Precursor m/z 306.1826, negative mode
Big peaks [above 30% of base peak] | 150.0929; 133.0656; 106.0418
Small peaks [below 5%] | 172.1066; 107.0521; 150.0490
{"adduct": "[M-H]-", "formula": "C16H25N3O3", "groups": "phenol, tertiary amine, urea, benzene ring, morpholine", "smiles": "CC(Cc1ccc(O)cc1)NC(=O)NCCN1CCOCC1", "instrument": "Bruker timsTOF Pro 2", "collision_energy": "40 eV", "ccs": "173.7"}
